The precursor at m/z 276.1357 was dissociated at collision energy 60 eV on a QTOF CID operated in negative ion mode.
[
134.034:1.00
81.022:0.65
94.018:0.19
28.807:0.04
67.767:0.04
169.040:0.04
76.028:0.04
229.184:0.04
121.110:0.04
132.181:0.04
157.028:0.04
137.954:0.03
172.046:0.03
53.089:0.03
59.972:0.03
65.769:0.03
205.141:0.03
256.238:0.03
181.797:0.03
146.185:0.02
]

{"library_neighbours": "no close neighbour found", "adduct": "[M-H]-", "formula": "C14H19N3O3", "fragments": "134.034 C6H4N3O-, 94.018 C4H2N2O-, 81.022 C4H3NO-", "smiles": "CCn1cc(C(=O)N2CCC3(CC2)CC3C(=O)O)cn1"}
